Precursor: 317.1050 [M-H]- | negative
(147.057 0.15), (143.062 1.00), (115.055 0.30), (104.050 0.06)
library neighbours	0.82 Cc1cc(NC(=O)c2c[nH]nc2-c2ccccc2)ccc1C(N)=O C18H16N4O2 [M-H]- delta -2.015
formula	C18H14N4O2
precursor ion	C18H13N4O2-
fragments	147.057 C8H7N2O-; 143.062 C9H7N2-; 104.050 C7H6N-
smiles	O=C1NCc2ccc(NC(=O)c3c[nH]nc3-c3ccccc3)cc21
instrument	Bruker timsTOF Pro 2
collision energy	60 eV
ccs	180.5
